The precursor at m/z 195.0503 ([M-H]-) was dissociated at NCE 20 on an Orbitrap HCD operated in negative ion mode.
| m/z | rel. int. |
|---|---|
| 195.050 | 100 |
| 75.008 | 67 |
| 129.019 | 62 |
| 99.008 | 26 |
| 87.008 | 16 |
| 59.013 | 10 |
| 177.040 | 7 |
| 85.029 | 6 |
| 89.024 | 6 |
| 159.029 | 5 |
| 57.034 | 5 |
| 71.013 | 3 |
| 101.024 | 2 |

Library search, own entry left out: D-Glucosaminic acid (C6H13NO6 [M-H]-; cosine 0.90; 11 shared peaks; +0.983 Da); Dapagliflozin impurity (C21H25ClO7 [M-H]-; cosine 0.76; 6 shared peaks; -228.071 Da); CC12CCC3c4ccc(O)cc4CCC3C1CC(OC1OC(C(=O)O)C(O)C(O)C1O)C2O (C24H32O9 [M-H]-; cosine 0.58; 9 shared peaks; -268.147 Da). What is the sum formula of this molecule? C6H12O7. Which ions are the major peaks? 177.040 C6H9O6-, 129.019 C5H5O4-, 99.008 C4H3O3-, 89.024 C3H5O3-, 87.008 C3H3O3-, 85.029 C4H5O2-, 75.008 C2H3O3-, 59.013 C2H3O2-. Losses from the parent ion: H2O (water) to 177.040. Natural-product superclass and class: Carbohydrates; Saccharides; Monosaccharides. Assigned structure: O=C(O)C(O)C(O)C(O)C(O)CO. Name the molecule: gluconic acid. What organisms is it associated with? Escherichia coli, Arabidopsis thaliana and others.
